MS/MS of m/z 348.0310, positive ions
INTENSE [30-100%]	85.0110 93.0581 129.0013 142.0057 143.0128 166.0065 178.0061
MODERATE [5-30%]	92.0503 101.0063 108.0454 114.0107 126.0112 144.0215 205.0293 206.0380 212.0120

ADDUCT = [M+H]+
CANDIDATE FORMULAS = C13H14ClNO6S (+2.0 ppm), C10H11ClF4N3O2P (+6.8 ppm), C12H6F5N5S (-7.7 ppm), C12H11FNO8P (+8.9 ppm), C14H10Cl2F3N3 (+9.6 ppm); 120 CHNOPSFCl formulas within 10 ppm
FORMULA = C13H14ClNO6S
FRAGMENTS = 206.0380 C11H9ClNO+, 178.0061 C9H5ClNO+, 166.0065 C8H5ClNO+, 144.0215 C6H7ClNO+, 142.0057 C6H5ClNO+, 129.0013 C5H5O2S+, 126.0112 C6H5ClN+, 108.0454 C6H6NO+
RDBE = 7
SMILES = O=C(O)COc1ccc(NC(=O)C2CCS(=O)(=O)C2)cc1Cl
NAME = 2-[2-chloro-4-(1,1-dioxo-1lambda6-thiolane-3-amido)phenoxy]acetic acid
INSTRUMENT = Bruker timsTOF Pro 2
COLLISION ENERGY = 60 eV
CCS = 181.9
